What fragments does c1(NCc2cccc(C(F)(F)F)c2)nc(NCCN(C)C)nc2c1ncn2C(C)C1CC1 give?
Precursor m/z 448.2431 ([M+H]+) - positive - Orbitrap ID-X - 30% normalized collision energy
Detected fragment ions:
- +++ [above 30% of base peak]: 72.0805, 335.1231, 403.1860
- ++ [5-30%]: 448.2434
- + [below 5%]: 69.0697, 380.1797
